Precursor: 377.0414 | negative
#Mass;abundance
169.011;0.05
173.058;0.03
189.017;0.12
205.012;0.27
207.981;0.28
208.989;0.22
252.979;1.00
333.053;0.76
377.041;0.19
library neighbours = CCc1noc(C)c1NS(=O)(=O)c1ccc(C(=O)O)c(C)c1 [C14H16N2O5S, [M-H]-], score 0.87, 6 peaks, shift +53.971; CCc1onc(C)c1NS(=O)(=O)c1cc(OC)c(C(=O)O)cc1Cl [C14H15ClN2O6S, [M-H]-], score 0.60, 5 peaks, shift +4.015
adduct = [M-H]-
formula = C14H13F3N2O5S
fragments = 333.053 C13H12F3N2O3S-, 252.979 C8H4F3O4S-, 208.989 C7H4F3O2S-, 207.981 C7H3F3O2S-, 189.017 C8H4F3O2-, 169.011 C8H3F2O2-
smiles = CCc1onc(C)c1NS(=O)(=O)c1ccc(C(=O)O)c(C(F)(F)F)c1
name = 4-[(5-ethyl-3-methyl-1,2-oxazol-4-yl)sulfamoyl]-2-(trifluoromethyl)benzoic acid
instrument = Bruker timsTOF Pro 2
collision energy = 20 eV
ccs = 173.9
